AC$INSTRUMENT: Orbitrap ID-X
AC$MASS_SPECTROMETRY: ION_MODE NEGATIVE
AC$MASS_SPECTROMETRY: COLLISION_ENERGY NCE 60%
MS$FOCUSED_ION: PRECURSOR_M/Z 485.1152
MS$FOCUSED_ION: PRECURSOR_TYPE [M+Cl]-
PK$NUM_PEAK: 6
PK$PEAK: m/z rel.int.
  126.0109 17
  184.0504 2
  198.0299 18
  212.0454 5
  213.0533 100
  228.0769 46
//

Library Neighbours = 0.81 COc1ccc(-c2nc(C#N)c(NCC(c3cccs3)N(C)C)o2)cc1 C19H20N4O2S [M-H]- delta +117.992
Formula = C24H23ClN4O3
Fragments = 228.0769 C12H10N3O2-
Smiles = COc1cc2ncc(C#N)c(N3CCC(C(=O)Nc4cccc(Cl)c4)CC3)c2cc1OC
Name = N-(3-CHLOROPHENYL)-1-(3-CYANO-6,7-DIMETHOXYQUINOLIN-4-YL)PIPERIDINE-4-CARBOXAMIDE
